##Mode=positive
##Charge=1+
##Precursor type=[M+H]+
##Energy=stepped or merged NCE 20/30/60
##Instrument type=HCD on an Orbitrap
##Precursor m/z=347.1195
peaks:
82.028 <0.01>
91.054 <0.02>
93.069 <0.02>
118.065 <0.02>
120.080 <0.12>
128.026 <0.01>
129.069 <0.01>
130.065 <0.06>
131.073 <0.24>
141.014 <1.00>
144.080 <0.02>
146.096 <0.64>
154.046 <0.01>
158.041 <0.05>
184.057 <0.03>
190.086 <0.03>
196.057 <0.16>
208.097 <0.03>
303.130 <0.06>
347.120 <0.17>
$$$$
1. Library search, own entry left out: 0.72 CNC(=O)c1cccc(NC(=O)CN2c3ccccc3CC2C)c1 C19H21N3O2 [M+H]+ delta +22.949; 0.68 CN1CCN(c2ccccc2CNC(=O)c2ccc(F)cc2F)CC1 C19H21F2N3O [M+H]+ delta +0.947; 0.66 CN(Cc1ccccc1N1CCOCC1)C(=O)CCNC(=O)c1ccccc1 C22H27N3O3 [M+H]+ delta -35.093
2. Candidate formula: C18H16F2N2O3
3. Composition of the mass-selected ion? C18H17F2N2O3+
4. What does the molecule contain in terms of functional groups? amide; carbamate; benzene ring; aryl fluoride
5. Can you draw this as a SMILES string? c1cc(N2CC(CNC(=O)c3c(F)cccc3F)OC2=O)ccc1C
